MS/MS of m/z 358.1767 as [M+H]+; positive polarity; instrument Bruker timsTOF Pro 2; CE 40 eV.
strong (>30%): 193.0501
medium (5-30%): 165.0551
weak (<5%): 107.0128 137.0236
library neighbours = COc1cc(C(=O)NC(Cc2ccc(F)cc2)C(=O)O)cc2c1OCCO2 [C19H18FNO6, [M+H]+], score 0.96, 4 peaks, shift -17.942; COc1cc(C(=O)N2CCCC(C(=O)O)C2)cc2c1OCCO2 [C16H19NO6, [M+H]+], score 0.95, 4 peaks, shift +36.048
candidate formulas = C19H23N3O4 (+1.6 ppm), C17H20FN7O (-5.4 ppm), C19H24ClN5 (-7.3 ppm); 55 CHNOPSFCl formulas within 10 ppm
formula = C19H23N3O4
groups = amide; methoxy; benzene ring; piperidine; imidazole
smiles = COc1cc(C(=O)N2CCC(Cc3ncc[nH]3)CC2)cc2c1OCCO2
